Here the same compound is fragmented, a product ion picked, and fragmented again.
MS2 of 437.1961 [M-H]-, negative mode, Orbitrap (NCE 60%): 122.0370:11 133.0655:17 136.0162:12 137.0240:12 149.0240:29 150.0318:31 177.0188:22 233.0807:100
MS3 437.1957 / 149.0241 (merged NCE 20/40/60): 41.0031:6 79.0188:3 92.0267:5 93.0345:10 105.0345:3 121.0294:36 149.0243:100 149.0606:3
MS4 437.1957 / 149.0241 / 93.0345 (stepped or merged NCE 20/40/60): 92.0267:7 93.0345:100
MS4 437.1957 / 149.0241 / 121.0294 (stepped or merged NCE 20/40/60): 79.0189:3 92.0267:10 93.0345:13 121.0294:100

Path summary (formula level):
C26H29O6-, minus C18H24O3 gives C8H5O3-, minus C2O2 gives C6H5O-
C26H29O6-, minus C18H24O3 gives C8H5O3-, minus CO gives C7H5O2-
Q: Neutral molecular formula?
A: C26H30O6
Q: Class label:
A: O-methylated isoflavonoids
Q: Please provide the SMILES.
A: C=CC(C)(C)c1cc(C2COc3cc(O)c(CC=C(C)C)c(O)c3C2=O)c(OC)cc1O
Q: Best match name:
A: Tomentosanol A
Q: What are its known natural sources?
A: Sophora tonkinensis, Sophora tomentosa
